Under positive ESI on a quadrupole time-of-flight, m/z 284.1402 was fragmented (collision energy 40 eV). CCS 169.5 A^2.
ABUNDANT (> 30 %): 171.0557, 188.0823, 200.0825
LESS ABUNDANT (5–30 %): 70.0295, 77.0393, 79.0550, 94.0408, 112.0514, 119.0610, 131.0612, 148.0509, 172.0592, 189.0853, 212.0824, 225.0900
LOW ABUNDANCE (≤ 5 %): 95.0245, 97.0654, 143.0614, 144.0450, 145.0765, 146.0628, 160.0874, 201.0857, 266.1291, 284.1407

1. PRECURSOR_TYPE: [M+H]+
2. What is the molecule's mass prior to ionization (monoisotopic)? 283.1321
3. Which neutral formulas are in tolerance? C10H23Cl2N5 (-0.5 ppm), C16H17N3O2 (+3.0 ppm), C10H19F2N3O4 (-5.1 ppm), C11H18ClN7 (+6.0 ppm), C11H23FNO4P (-6.9 ppm); 20 CHNOPSFCl formulas within 10 ppm
4. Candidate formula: C16H17N3O2
5. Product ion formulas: 200.0825 C11H10N3O+, 188.0823 C10H10N3O+, 171.0557 C10H7N2O+, 94.0408 C4H4N3+, 77.0393 C6H5+
6. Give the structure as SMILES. C12CN(c3nccc(Oc4ccccc4)n3)CC1C2CO
7. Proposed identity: [(1R,5S,6R)-3-(4-phenoxypyrimidin-2-yl)-3-azabicyclo[3.1.0]hexan-6-yl]methanol
